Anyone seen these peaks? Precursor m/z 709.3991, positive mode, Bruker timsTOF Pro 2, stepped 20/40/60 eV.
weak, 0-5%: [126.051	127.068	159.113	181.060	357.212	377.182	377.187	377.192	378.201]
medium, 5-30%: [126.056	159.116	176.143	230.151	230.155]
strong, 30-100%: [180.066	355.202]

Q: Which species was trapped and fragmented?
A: [2M+H]+
Q: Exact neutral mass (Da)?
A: 354.1943
Q: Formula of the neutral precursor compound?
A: C21H26N2O3
Q: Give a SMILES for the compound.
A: Cc1ccc(C2CCCCN2C(=O)CCn2c(C)cc(O)cc2=O)cc1
